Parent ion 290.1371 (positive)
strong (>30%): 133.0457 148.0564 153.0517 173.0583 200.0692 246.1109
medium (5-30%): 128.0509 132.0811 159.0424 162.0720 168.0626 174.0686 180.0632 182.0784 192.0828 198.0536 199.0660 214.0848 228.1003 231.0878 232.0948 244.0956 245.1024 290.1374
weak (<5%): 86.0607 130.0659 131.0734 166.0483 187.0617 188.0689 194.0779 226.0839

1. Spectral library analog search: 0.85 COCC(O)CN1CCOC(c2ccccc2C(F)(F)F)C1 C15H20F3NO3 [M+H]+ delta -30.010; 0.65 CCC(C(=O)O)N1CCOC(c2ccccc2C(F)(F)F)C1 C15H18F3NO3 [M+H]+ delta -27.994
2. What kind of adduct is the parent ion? [M+H]+
3. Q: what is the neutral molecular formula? C14H18F3NO2
4. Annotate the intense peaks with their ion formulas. 246.1109 C12H15F3NO+, 200.0692 C10H9F3N+, 173.0583 C9H8F3+
5. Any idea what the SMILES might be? OCCCN1CCOC(c2ccccc2C(F)(F)F)C1
6. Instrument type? Bruker timsTOF Pro 2
7. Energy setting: 40 eV
8. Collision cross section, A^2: 158.6
